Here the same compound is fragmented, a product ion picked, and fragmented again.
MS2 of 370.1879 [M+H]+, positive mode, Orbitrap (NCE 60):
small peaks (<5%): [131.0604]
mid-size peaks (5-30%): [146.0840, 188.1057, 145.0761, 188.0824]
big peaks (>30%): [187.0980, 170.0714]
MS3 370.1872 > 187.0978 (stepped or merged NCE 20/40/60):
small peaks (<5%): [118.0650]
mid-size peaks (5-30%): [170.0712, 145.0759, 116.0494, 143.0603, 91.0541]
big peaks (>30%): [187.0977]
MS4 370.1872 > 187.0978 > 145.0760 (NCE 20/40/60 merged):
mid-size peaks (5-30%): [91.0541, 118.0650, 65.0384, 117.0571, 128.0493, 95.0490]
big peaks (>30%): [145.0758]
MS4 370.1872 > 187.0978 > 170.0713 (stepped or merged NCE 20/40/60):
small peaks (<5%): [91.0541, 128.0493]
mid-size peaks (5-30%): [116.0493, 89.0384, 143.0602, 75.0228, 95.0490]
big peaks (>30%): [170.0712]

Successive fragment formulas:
C19H24N5O3+ -(C9H13NO3)-> C10H11N4+ -(CH2N2)-> C9H9N2+
C19H24N5O3+ -(C9H13NO3)-> C10H11N4+ -(H3N)-> C10H8N3+
1. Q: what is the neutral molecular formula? C19H23N5O3
2. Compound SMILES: COc1cc(NCc2ccc3nc(N)nc(N)c3c2C)cc(OC)c1OC
3. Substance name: trimetrexate
